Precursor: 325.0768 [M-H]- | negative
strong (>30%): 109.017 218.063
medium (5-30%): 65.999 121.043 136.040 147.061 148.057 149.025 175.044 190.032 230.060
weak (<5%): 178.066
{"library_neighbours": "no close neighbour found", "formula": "C15H16ClFN2O3", "name": "3-(5-chloro-3-methyl-1,2-oxazol-4-yl)-N-[1-(3-fluorophenyl)-2-hydroxyethyl]propanamide", "smiles": "Cc1noc(Cl)c1CCC(=O)NC(CO)c1cccc(F)c1", "instrument": "Bruker timsTOF Pro 2", "collision_energy": "40 eV", "ccs": "173.1"}
